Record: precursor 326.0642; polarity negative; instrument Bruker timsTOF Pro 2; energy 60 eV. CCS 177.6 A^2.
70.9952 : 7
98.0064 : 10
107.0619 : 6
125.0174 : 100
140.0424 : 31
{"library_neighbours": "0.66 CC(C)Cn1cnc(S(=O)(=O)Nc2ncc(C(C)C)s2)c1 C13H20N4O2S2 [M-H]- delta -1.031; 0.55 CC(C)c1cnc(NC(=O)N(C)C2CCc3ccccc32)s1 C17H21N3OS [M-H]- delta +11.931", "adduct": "[M+HCOO]-", "formula": "C12H15N3OS2", "fragments": "140.0424 C6H8N2S-, 125.0174 C5H5N2S-, 98.0064 C4H4NS-", "rdbe": "7", "smiles": "n1cc(C(C)C)sc1NCc1cc(C(N)=O)cs1", "name": "5-({[5-(propan-2-yl)-1,3-thiazol-2-yl]amino}methyl)thiophene-3-carboxamide"}
